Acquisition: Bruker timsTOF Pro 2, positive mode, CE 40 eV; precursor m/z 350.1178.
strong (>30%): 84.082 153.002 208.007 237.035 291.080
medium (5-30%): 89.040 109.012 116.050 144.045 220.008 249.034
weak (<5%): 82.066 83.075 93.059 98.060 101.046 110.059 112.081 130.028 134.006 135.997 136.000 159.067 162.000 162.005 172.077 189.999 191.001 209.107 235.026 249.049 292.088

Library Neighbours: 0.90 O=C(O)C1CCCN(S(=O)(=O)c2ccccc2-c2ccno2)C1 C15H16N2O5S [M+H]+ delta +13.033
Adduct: [M+H]+
Formula: C16H19N3O4S
Diagnostic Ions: 84.082 = tetrahydropyridinium (piperidine type)
Smiles: CNC(=O)C1CCCN(S(=O)(=O)c2ccccc2-c2ccno2)C1
Name: N-methyl-1-[2-(1,2-oxazol-5-yl)benzenesulfonyl]piperidine-3-carboxamide
